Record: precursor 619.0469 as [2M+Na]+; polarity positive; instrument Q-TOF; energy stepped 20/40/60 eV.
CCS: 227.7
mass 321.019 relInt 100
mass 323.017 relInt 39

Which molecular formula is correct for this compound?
C11H11ClN4O2S
